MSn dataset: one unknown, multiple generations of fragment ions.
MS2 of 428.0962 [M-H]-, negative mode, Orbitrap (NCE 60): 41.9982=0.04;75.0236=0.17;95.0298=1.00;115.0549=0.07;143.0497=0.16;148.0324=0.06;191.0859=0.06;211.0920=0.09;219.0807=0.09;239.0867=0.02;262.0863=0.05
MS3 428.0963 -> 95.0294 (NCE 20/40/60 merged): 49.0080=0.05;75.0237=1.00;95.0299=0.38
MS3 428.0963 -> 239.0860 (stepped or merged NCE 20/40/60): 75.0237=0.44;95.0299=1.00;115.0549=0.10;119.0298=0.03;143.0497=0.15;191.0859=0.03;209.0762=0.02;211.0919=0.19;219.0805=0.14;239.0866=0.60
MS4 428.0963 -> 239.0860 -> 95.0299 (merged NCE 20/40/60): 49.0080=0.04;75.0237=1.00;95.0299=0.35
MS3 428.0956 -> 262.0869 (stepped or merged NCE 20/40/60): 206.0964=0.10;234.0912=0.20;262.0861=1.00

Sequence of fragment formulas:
C22H19FNO5S- -(C16H15NO5S)-> C6H4F-
C22H19FNO5S- -(C5H7FO3S)-> C17H12NO2-
1. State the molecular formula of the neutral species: C22H20FNO5S
2. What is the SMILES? O=C1C(=O)C(=C(O)c2ccc(C)cc2)C(c2ccccc2F)N1C1CCS(=O)(=O)C1
